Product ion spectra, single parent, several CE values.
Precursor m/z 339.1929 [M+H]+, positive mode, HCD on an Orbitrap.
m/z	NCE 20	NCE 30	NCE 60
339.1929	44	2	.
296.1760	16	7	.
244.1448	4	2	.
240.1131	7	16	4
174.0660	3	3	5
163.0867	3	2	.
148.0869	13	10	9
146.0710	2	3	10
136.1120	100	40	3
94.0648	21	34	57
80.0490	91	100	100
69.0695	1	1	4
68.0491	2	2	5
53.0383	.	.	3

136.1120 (C9H14N+) dominates at low energy and 80.0490 (C5H6N+) at high energy.
Determine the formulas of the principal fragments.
136.1120 C9H14N+, 94.0648 C6H8N+, 80.0490 C5H6N+
Top-ranked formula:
C18H22N6O
Proposed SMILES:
Cc1nnnn1-c1cccc(NC(=O)C(CC(C)C)n2cccc2)c1
